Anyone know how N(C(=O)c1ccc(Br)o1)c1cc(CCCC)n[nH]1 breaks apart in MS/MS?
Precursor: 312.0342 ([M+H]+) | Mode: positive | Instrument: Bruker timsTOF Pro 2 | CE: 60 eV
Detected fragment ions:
strong (>30%): 116.9344 [C3H2Br+] 172.9240 [C5H2BrO2+]
medium (5-30%): 110.0357 [C4H4N3O+] 123.0434 122.0356 [C5H4N3O+] 145.0640 147.0436 144.0563 [C8H6N3+] 187.1130 [C11H13N3+] 82.0407 [C3H4N3+] 146.0366 [C7H4N3O+] 144.9289 [C4H2BrO+]
weak (<5%): 106.0414 [C5H4N3+] 160.0517 [C8H6N3O+] 136.0512 [C6H6N3O+] 117.0448 158.0723 [C9H8N3+] 97.0412 186.1043 [C11H12N3+] 118.9493 [C3H4Br+]
CCS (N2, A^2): 168.0
